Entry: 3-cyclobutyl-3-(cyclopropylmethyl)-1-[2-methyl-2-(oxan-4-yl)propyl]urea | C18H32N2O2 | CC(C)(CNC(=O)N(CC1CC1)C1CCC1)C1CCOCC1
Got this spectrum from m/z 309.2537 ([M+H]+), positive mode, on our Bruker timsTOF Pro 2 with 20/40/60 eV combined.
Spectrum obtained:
1) 309.255  100 <C18H33N2O2+>
2) 152.108  72 <C9H14NO+>
3) 126.129  29 <C8H16N+>
4) 124.113  15 <C8H14N+>
5) 98.061  13 <C5H8NO+>
6) 84.082  6 <C5H10N+>
7) 169.134  6 <C9H17N2O+>
8) 255.208  5 <C14H27N2O2+>
9) 81.071  2 <C6H9+>
10) 96.082  2 <C6H10N+>
